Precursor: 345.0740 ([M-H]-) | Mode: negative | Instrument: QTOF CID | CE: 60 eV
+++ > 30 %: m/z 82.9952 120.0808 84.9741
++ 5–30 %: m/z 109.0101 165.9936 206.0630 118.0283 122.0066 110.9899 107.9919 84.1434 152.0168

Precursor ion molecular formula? C17H17N2O2S2-
Which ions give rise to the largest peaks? 120.0808 C8H10N-, 84.9741 C3HOS-, 82.9952 C4H3S-
Best-fit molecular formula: C17H18N2O2S2
Annotation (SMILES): Cc1ccc(NC(=O)C2CSCN2C(=O)c2ccsc2)c(C)c1
